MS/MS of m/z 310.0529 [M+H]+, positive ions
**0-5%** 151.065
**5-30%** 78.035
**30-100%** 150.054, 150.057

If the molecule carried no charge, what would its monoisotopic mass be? 309.0471. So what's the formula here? C14H12FNO4S. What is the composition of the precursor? C14H13FNO4S+. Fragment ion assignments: 150.054 C8H8NO2+. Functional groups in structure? aniline nitrogen, sulfonamide, benzene ring, aryl fluoride. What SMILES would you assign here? O=S(=O)(Nc1ccc2c(c1)OCCO2)c1ccccc1F. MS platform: Bruker timsTOF Pro 2. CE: 20 eV.
